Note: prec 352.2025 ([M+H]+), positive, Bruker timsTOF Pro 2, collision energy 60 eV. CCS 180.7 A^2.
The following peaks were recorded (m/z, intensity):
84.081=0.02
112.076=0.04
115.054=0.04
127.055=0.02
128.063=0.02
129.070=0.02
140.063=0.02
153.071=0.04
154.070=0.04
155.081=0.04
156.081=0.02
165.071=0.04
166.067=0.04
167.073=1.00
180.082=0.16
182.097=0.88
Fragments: 182.097 C13H12N+, 180.082 C13H10N+, 167.073 C12H9N+
Formula: C21H25N3O2
Groups: amide; benzene ring; pyridine; piperidine
Smiles: CC(=O)N1CCC(C(=O)NC(C)c2ccc(-c3cccnc3)cc2)CC1
Name: 1-acetyl-N-{1-[4-(pyridin-3-yl)phenyl]ethyl}piperidine-4-carboxamide
